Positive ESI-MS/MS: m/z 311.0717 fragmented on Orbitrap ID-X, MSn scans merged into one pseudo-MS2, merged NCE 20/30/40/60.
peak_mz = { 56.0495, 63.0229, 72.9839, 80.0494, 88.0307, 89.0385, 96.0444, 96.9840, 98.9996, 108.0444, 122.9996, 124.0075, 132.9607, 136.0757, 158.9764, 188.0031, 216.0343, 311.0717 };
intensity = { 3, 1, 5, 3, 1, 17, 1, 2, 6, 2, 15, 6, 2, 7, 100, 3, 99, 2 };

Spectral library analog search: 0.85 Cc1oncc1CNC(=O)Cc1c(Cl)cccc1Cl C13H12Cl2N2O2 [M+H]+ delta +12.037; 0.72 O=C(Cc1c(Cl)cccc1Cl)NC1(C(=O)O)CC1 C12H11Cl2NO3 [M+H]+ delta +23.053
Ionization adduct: [M+H]+
Neutral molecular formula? C15H16Cl2N2O
Determine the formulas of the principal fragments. 216.0343 C10H12Cl2N+; 158.9764 C7H5Cl2+; 89.0385 C7H5+
In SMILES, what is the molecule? Clc1cccc(CNCCCOc2ccccn2)c1Cl
Any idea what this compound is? N-(2,3-dichlorobenzyl)-3-(pyridin-2-yloxy)propan-1-amine
